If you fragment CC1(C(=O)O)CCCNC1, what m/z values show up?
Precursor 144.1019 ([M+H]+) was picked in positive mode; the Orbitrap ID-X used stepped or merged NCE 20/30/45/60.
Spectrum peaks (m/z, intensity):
[41.0385, 5] [C3H5+],[42.0337, 4] [C2H4N+],[44.0494, 4] [C2H6N+],[55.0540, 3] [C4H7+],[56.0493, 10] [C3H6N+],[68.0492, 3] [C4H6N+],[69.0696, 12] [C5H9+],[70.0648, 50] [C4H8N+],[81.0696, 2] [C6H9+],[82.0649, 2] [C5H8N+],[83.0727, 5] [C5H9N+],[96.0805, 2] [C6H10N+],[98.0961, 100] [C6H12N+],[126.0911, 29] [C7H12NO+],[144.1017, 79] [C7H14NO2+]
